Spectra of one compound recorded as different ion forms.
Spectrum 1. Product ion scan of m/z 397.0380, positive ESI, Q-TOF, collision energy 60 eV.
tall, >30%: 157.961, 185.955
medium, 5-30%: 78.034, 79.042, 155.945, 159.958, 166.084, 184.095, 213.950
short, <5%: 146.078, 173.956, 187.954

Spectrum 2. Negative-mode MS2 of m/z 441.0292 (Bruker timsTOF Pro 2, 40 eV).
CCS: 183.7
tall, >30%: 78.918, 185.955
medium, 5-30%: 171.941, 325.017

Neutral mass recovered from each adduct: 396.0307 from 397.0380 as [M+H]+; 396.0310 from 441.0292 as [M+HCOO]-.
1. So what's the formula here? C14H16BrF3N2O3
2. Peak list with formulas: from the [M+H]+ precursor, 213.950 C7H5BrNO2+, 185.955 C6H5BrNO+, 184.095 C7H13F3NO+, 155.945 C5H3BrN+, 79.042 C5H5N+
3. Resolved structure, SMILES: O=C(Cn1cc(Br)ccc1=O)N1CCCC(O)(C(F)(F)F)CC1
